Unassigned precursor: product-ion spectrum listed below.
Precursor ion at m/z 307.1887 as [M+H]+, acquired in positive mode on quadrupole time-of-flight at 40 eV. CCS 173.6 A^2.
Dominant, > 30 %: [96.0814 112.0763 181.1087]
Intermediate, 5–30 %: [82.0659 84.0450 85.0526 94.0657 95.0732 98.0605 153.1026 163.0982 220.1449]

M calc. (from [M+H]+): 307.1887 - 1.0073 = 306.1814 Da
Mass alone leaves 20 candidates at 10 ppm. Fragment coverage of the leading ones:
C11H23FN6O3 -0.5 ppm, 75%
C12H27N4O3P -2.1 ppm, 73%
C14H22N6O2 +3.3 ppm, 100%
C14H30N2OS2 +4.8 ppm, 90%
C13H26N2O6 +7.6 ppm, 94%
Only C14H22N6O2 explains m/z 220.1449, assigning it to C12H18N3O+; C13H26N2O6 does not.
Highest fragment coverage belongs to C14H22N6O2, which deviates by +3.3 ppm and has RDBE 7.
Here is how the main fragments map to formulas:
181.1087 C8H13N4O+, loss of C6H10N2O
112.0763 C6H10NO+, loss of C8H13N5O
98.0605 C5H8NO+, loss of C9H15N5O
96.0814 C6H10N+, loss of C8H13N5O2
82.0659 C5H8N+, loss of C9H15N5O2
Fragment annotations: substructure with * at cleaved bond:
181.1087 *CN1CCC(O)(Cn2ccnn2)C1
112.0763 *CN1CCC(O)(C*)C1
Structure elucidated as CC(C)(C)c1nc(CN2CCC(O)(Cn3ccnn3)C2)no1; its formula is C14H22N6O2.
